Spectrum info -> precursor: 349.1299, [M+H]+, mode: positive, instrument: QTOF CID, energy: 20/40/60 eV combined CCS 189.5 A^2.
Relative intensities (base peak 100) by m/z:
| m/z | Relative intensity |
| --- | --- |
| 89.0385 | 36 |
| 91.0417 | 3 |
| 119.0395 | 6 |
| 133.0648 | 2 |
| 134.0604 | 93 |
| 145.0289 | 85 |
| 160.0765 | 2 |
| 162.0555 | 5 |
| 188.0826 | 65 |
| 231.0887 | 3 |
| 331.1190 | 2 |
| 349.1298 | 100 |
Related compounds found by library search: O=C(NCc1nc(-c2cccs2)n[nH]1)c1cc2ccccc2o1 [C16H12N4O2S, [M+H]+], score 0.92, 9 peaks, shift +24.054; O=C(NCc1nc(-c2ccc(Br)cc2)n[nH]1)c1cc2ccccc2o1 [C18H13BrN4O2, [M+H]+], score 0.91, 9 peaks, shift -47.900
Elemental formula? C19H16N4O3
Best-matching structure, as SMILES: COc1ccc(-c2nc(CNC(=O)c3cc4ccccc4o3)n[nH]2)cc1
